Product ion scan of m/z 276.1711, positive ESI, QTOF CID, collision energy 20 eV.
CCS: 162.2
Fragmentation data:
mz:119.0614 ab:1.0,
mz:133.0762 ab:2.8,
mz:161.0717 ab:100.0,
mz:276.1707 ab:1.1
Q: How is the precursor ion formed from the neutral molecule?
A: [M+H]+
Q: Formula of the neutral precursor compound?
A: C15H21N3O2
Q: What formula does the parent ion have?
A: C15H22N3O2+
Q: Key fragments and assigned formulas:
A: 161.0717 C9H9N2O+
Q: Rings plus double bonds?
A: 7
Q: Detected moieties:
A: secondary amine; furan; pyrazole
Q: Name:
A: {[3-(5-methylfuran-2-yl)-1H-pyrazol-4-yl]methyl}[(oxan-3-yl)methyl]amine
Q: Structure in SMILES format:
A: Cc1ccc(-c2n[nH]cc2CNCC2CCCOC2)o1
